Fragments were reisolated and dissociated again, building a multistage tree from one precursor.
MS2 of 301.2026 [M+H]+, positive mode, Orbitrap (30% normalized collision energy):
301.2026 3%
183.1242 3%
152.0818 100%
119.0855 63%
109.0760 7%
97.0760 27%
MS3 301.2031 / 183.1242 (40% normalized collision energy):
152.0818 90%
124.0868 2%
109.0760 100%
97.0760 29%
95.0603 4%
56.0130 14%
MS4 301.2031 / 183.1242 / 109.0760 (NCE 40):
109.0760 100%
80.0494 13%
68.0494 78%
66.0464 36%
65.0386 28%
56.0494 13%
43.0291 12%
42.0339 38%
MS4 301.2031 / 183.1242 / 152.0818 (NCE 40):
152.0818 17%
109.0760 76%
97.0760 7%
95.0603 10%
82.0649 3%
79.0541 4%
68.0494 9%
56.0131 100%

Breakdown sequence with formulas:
C17H25N4O+, minus C9H10 gives C8H15N4O+, minus C2H6N2O gives C6H9N2+
C17H25N4O+, minus C9H10 gives C8H15N4O+, minus CH5N gives C7H10N3O+
Question: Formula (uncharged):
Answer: C17H24N4O
Question: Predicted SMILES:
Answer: Cc1ccc(C(C)N(C)C(=O)NCc2cc(C)nn2C)cc1
